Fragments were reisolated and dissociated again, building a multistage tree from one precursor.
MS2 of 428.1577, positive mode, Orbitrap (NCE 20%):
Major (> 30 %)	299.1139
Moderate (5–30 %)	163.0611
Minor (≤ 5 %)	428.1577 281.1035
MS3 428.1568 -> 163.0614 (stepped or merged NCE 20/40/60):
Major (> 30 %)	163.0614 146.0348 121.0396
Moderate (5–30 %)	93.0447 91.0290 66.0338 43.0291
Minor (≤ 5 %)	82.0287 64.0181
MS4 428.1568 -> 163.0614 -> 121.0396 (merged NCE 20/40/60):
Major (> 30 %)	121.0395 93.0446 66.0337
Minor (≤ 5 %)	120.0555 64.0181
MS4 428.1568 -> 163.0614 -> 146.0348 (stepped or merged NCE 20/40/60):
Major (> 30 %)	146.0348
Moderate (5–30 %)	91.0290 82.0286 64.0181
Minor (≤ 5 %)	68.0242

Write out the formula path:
C20H22N5O6+ -(C13H15NO5)-> C7H7N4O+ -(CH2N2)-> C6H5N2O+
C20H22N5O6+ -(C13H15NO5)-> C7H7N4O+ -(H3N)-> C7H4N3O+
{"adduct": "[M+H]+", "formula": "C20H21N5O6", "smiles": "NC1=NC(=O)C2C(CCc3ccc(C(=O)NC(CCC(=O)O)C(=O)O)cc3)=CN=C2N1", "name": "Pemetrexed (disodium hemipenta"}
